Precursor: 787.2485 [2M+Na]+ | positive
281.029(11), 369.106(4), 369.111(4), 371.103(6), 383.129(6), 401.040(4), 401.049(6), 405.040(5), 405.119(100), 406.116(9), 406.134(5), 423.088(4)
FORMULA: C19H18F4N2O2
PRECURSOR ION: C38H36F8N4NaO4+
RDBE: 10
INSTRUMENT: Bruker timsTOF Pro 2
COLLISION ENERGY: 40 eV
CCS: 254.6
